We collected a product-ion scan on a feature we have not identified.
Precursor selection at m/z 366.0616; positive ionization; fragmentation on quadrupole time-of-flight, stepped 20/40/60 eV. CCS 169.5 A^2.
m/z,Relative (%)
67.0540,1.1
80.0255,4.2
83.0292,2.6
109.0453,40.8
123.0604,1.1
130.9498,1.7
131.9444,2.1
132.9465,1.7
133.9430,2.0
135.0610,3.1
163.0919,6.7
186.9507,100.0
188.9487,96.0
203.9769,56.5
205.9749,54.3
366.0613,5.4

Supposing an [M+H]+ ion, M works out to 366.0616 - 1.0073 = 365.0543 Da.
Elemental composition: C16H17BrFN3O, +1.2 ppm, RDBE 9.
Explained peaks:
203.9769 C5H7BrN3O+, loss of C11H11F
186.9507 C5H4BrN2O+, loss of C11H14FN
163.0919 C11H12F+, loss of C5H6BrN3O
135.0610 C9H8F+, loss of C7H10BrN3O
109.0453 C7H6F+, loss of C9H12BrN3O; fluorobenzyl
Proposed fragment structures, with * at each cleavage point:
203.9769 *NC(=O)c1[nH]nc(C)c1Br
186.9507 *C(=O)c1[nH]nc(C)c1Br
163.0919 *C1(Cc2cccc(F)c2)CCC1
109.0453 *Cc1cccc(F)c1
Output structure Cc1n[nH]c(C(=O)NC2(Cc3cccc(F)c3)CCC2)c1Br, formula C16H17BrFN3O.
